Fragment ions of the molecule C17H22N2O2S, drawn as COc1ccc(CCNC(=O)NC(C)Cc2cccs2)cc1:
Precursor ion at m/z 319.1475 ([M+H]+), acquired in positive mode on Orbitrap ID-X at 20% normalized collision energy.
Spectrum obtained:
STRONG (30-100%): 44.049 [C2H6N+] 112.112 125.041 [C7H9S+] 135.080 [C9H11O+] 142.068 [C7H12NS+] 234.058. MEDIUM (5-30%): 180.984 319.147 [C17H23N2O2S+].
